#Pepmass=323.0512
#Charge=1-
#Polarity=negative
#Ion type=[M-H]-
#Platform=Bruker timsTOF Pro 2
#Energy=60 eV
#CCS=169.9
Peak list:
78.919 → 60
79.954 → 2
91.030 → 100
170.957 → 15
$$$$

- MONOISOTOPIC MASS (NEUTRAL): 324.0586
- Which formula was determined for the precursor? C13H16BrN4O-
- Base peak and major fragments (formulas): 170.957 C5H4BrN2-; 91.030 C5H3N2-; 78.919 Br-
- Label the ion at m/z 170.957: C5H4BrN2-
- Interpret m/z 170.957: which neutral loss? C8H12N2O
- Which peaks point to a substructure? 78.919 = bromide
- Neutral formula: C13H17BrN4O
- Calc. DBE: 7
- List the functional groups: secondary amine; urea; pyridine; piperidine; pyrrolidine; aryl bromide
- Structure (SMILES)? O=C(Nc1ccncc1Br)NC1CC2CCC(C1)N2
